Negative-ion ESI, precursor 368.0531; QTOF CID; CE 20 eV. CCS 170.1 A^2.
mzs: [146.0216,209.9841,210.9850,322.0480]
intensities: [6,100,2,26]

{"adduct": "[M+HCOO]-", "neutral_mass": "323.0551", "formula": "C11H12F3N3O3S", "fragments": "322.0480 C11H11F3N3O3S-; 209.9841 C6H3F3NO2S-", "smiles": "CC1C(=O)NCCN1S(=O)(=O)c1ccc(C(F)(F)F)nc1"}
